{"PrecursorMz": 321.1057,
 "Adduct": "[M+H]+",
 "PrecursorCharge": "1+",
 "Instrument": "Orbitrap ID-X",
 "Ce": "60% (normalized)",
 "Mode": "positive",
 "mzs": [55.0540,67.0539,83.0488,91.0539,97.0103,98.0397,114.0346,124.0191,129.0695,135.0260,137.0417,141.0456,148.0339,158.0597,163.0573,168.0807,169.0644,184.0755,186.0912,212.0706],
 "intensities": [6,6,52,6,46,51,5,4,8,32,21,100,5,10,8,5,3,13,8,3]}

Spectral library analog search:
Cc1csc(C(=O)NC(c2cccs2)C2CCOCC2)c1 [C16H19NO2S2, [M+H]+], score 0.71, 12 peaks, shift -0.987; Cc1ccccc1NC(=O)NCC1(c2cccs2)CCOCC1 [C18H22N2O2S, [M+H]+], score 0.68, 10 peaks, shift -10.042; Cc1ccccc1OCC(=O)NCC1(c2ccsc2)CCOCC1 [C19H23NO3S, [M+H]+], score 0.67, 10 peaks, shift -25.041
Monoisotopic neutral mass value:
320.0995
Based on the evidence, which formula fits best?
C16H17FN2O2S
Determine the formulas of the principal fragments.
141.0456 C6H6FN2O+, 98.0397 C5H5FN+, 83.0488 C5H7O+
Annotated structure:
O=C(NC(c1cccs1)C1CCOCC1)c1cncc(F)c1
